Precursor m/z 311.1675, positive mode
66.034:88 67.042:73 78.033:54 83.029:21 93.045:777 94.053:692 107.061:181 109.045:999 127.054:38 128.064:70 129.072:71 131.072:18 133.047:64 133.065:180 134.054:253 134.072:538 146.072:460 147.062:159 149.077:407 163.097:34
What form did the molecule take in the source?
[M+H]+
Determine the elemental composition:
C18H19FN4
Best-matching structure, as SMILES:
Fc1ccc2c(c1)CCCC2NCCc1nnc2ccccn12
Instrument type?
Bruker timsTOF Pro 2
Which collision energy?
60 eV
Collision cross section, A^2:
170.4
